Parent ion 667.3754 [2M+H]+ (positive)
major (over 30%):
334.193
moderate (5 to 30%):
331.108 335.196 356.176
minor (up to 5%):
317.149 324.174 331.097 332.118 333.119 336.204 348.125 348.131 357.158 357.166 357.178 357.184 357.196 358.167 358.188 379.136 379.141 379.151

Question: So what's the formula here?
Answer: C18H24FN3O2
Question: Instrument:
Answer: Bruker timsTOF Pro 2
Question: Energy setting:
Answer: 20 eV
Question: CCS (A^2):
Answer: 253.1
